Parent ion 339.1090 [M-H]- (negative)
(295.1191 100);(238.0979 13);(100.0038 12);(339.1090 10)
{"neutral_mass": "340.1172", "formula": "C17H16N4O4", "fragments": "295.1191 C16H15N4O2-, 238.0979 C14H12N3O-, 100.0038 C3H2NO3-", "name": "Enarodustat", "smiles": "O=C(O)CNC(=O)c1c(=O)cc(CCc2ccccc2)n2[nH]cnc12", "instrument": "Orbitrap ID-X", "collision_energy": "20% (normalized)"}
